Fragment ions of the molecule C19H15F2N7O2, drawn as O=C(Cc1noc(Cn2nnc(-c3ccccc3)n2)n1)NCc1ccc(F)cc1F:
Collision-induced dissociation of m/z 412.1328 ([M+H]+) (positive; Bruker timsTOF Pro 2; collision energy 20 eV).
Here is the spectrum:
strong (>30%): 127.0358 [C7H5F2+] 159.0794 185.0826 187.0979 213.0777 356.1321
medium (5-30%): 104.0502 131.0608 158.0713 175.0742 212.0934 215.0934 241.0725 252.0582 [C11H8F2N3O2+]
weak (<5%): 186.0670 329.1215 338.1205 412.1330 [C19H16F2N7O2+]
